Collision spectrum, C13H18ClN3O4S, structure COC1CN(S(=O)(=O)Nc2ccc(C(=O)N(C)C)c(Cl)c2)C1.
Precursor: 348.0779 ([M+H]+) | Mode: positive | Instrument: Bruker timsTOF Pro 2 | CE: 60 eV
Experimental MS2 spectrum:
72.0453:32 90.0343:17 91.0430:19 92.0499:20 106.0658:26 118.0294:21 118.0531:50 119.0366:10 120.0451:17 123.9959:36 126.0113:11 128.0266:8 132.0694:11 133.0766:100 146.0480:39 147.0552:25 151.9904:22 154.0061:28 161.0714:33 162.0786:36
